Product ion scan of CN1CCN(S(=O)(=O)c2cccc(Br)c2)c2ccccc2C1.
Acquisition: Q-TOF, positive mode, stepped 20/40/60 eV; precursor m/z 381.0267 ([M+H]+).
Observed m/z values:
381.027:100[C16H18BrN2O2S+] 118.065:73[C8H8N+] 117.058:34[C8H7N+] 130.066:26[C9H8N+] 147.092:20[C9H11N2+] 162.115:18[C10H14N2+] 161.108:13[C10H13N2+] 120.081:11[C8H10N+] 132.082:8[C9H10N+] 91.055:7[C7H7+] 133.077:5[C8H9N2+] 134.085:4[C8H10N2+] 146.096:4[C10H12N+] 106.066:3[C7H8N+]
